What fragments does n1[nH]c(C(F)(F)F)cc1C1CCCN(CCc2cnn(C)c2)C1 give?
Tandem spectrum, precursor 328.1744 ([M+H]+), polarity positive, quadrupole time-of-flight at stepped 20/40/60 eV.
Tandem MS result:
**30-100%** 109.0762 [C6H9N2+],328.1746 [C15H21F3N5+]
**5-30%** 82.0652 [C5H8N+],232.1058 [C10H13F3N3+]
**0-5%** 68.0496 [C4H6N+],83.0614 [C4H7N2+]
Collision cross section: 176.5
